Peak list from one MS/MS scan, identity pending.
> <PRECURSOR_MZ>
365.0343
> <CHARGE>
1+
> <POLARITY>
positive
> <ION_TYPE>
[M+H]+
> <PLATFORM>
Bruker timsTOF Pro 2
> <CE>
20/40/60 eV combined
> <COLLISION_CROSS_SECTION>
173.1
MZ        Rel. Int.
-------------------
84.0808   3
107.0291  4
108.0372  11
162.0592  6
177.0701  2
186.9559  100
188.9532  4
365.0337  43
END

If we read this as [M+H]+, the neutral should be 365.0343 - 1.0073 = 364.0270 Da.
Elemental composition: C13H18BrFN2O2S, +3.8 ppm, RDBE 5.
Reading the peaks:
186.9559 C7H5BrF+, loss of C6H14N2O2S
162.0592 C6H12NO2S+, loss of C7H7BrFN
108.0372 C7H5F+, loss of C6H14BrN2O2S
107.0291 C7H4F+, loss of C6H15BrN2O2S
84.0808 C5H10N+, loss of C8H9BrFNO2S; tetrahydropyridinium (piperidine type)
Substructures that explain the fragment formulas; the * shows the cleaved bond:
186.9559 *Cc1ccc(F)c(Br)c1
162.0592 *C1CCN(S(C)(=O)=O)CC1
108.0372 *Cc1ccc(F)c(*)c1
107.0291 *Cc1ccc(F)c(*)c1
Pretty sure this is N-[(3-bromo-4-fluorophenyl)methyl]-1-methanesulfonylpiperidin-4-amine, C13H18BrFN2O2S, SMILES CS(=O)(=O)N1CCC(NCc2ccc(F)c(Br)c2)CC1.
